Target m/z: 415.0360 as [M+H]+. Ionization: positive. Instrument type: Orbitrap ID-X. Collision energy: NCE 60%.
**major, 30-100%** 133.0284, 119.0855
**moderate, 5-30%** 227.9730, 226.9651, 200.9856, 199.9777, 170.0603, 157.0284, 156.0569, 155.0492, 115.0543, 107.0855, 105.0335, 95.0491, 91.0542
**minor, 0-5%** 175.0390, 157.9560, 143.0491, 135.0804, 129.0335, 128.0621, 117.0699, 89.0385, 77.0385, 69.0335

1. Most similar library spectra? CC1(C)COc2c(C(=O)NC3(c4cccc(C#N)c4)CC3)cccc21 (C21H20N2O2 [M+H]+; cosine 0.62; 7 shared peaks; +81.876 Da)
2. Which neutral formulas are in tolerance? C11H11F4N6O3PS (0.0 ppm), C19H12Cl2N4O3 (+0.2 ppm), C15H13ClFN4O5P (-2.1 ppm); 151 CHNOPSFCl formulas within 5 ppm
3. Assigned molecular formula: C19H12Cl2N4O3
